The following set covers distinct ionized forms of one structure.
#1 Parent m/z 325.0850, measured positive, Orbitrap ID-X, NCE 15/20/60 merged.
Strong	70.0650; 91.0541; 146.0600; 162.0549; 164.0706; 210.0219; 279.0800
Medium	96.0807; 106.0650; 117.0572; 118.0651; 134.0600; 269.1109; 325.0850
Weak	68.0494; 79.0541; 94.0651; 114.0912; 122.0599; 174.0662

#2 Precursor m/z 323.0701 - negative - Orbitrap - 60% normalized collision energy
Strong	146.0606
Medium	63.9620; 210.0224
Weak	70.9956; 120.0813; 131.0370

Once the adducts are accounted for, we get 324.0777 from 325.0850 as [M+H]+, 324.0774 from 323.0701 as [M-H]-.
Q: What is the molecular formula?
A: C14H16N2O5S
Q: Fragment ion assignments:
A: from the [M-H]- precursor, 210.0224 C9H8NO3S-; 146.0606 C9H8NO-; 63.9620 O2S-
Q: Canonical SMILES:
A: CN1C(=O)Cc2cc(S(=O)(=O)N3CCCC3C(=O)O)ccc21
